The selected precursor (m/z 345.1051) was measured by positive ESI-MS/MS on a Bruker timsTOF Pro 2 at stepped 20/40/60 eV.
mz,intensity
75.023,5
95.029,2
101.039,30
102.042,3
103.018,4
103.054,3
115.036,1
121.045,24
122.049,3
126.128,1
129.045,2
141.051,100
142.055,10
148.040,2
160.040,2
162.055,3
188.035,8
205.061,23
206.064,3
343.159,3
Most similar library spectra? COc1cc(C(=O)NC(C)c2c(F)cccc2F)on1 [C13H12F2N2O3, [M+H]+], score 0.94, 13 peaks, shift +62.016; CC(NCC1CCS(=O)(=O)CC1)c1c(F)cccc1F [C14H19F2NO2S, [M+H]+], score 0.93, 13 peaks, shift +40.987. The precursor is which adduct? [M+H]+. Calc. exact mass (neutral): 344.0972. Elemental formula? C18H14F2N2O3. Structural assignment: CC(NC(=O)c1ccc2c(c1)C(=O)N(C)C2=O)c1ccc(F)cc1F.
